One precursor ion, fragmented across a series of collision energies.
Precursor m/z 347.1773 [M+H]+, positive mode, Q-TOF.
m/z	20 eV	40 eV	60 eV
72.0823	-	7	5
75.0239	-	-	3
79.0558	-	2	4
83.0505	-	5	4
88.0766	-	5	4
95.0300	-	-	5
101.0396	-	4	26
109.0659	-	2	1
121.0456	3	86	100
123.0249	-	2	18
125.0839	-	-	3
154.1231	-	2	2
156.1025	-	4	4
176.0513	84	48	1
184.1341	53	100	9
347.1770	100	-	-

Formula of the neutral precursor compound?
C19H23FN2O3
Give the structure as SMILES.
Fc1ccc(-c2cnc(CN3CCOCC4(CCOCC4)C3)o2)cc1
Putative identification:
11-{[5-(4-fluorophenyl)-1,3-oxazol-2-yl]methyl}-3,8-dioxa-11-azaspiro[5.6]dodecane
